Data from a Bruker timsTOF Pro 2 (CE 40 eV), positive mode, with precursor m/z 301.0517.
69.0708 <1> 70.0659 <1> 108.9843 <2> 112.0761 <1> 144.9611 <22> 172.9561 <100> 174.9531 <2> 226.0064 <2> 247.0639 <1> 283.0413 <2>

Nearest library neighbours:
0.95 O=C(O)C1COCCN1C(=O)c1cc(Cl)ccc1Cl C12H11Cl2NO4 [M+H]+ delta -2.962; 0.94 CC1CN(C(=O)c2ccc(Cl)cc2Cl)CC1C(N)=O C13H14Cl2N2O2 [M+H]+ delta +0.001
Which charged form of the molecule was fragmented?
[M+H]+
Molecule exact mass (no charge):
300.0432
Formulas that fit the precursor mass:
C11H12F4O3S (+0.3 ppm), C10H13N4O3PS (-0.6 ppm), C13H14Cl2N2O2 (+4.0 ppm), C11H10ClFN4O3 (+6.3 ppm); 66 CHNOPSFCl formulas within 10 ppm
State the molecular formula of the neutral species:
C13H14Cl2N2O2
Top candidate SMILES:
O=C1CCCC(CNC(=O)c2cccc(Cl)c2Cl)N1
